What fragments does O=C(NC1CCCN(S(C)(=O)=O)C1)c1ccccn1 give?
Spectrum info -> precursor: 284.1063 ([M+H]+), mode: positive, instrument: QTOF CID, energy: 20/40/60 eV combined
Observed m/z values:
High (>30%) at m/z 84.0809, 162.0590, 284.1071.
Mid (5-30%) at m/z 78.0338, 83.0728, 105.0450, 108.0116.
Low (<5%) at m/z 68.0495, 82.0653, 106.0310, 164.0559.
Collision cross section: 158.9
